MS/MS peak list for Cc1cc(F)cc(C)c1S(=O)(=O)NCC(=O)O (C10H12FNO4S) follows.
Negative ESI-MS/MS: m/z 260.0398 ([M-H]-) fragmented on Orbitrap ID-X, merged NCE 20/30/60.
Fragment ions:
187.0233 = 100, 123.0614 = 71, 260.0393 = 58, 202.0343 = 13, 63.9622 = 8, 78.9728 = 4, 103.0548 = 3
